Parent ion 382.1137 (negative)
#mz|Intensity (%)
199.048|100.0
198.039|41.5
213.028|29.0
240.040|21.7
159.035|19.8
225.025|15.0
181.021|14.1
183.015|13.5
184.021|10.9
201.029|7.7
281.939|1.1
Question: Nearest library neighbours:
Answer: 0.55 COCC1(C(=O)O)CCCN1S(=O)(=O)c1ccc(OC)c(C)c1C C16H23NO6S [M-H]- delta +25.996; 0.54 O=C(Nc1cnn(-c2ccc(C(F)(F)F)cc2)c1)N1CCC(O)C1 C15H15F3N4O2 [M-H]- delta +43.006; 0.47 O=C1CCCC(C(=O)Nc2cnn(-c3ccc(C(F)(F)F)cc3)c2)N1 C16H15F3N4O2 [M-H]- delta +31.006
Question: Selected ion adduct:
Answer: [M-H]-
Question: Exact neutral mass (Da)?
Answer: 383.1205
Question: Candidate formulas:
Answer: C9H22ClF3N7O2P (-0.9 ppm), C16H16F3N5O3 (+1.2 ppm), C12H21F4NO8 (+1.7 ppm), C14H24F2N3O3PS (-9.0 ppm); 118 CHNOPSFCl formulas within 10 ppm
Question: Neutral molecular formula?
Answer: C16H16F3N5O3
Question: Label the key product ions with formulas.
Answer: 240.040 C10H5F3N3O-, 213.028 C9H4F3N2O-, 199.048 C9H6F3N2-
Question: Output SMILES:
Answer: CC(=O)Nc1ccc(C(F)(F)F)cc1NC(=O)c1cn(C2CCOC2)nn1
Question: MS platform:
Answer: Bruker timsTOF Pro 2
Question: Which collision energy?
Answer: 60 eV
Question: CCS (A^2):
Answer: 196.1
